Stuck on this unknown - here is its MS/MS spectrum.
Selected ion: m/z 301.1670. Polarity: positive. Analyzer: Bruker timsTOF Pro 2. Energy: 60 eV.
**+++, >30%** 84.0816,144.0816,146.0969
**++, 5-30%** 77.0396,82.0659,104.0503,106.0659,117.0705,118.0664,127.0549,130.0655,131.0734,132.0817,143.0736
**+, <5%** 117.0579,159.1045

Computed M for [M+H]+: 301.1670 - 1.0073 = 300.1597
Formula: C16H20N4O2, +3.7 ppm, RDBE 9 (one of 25 candidates at 10 ppm).
Which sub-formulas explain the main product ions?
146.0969 C10H12N+, loss of C6H9N3O2
144.0816 C10H10N+, loss of C6H11N3O2
132.0817 C9H10N+, loss of C7H11N3O2
118.0664 C8H8N+, loss of C8H13N3O2
117.0705 C9H9+, loss of C7H12N4O2
104.0503 C7H6N+, loss of C9H15N3O2
84.0816 C5H10N+, loss of C11H11N3O2; tetrahydropyridinium (piperidine type)
82.0659 C5H8N+, loss of C11H13N3O2
77.0396 C6H5+, loss of C10H16N4O2; phenyl
These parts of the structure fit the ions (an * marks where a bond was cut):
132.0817 *CCCN(*)c1ccccc1
118.0664 *CCN(*)c1ccccc1
104.0503 *CN(*)c1ccccc1
77.0396 *c1ccccc1
Everything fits Cc1nnc(CN(C)C2CCCN(c3ccccc3)C2=O)o1, a C16H20N4O2 molecule.
